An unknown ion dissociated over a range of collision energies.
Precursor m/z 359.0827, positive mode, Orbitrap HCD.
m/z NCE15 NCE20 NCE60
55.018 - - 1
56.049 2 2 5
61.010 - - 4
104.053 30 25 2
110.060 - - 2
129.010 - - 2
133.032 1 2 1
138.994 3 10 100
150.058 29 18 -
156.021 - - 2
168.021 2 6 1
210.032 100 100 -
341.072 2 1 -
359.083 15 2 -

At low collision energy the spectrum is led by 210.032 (C10H9ClNO2+); at high energy, 138.994 (C7H4ClO+) takes over.
1. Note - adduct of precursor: [M+H]+
2. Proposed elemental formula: C15H19ClN2O4S
3. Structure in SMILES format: CSCCC(NC(=O)CCNC(=O)c1ccc(Cl)cc1)C(=O)O
